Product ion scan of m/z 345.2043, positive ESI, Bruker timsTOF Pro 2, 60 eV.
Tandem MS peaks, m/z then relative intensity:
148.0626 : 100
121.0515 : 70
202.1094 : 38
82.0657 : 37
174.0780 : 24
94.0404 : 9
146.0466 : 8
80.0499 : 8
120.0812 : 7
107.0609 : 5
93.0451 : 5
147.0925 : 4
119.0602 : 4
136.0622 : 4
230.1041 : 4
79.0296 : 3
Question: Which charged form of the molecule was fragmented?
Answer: [M+H]+
Question: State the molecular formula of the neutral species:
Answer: C17H24N6O2
Question: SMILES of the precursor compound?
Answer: O1CCCC1C(C)NC(=O)C1CCN(c2ccc3nncn3n2)CC1
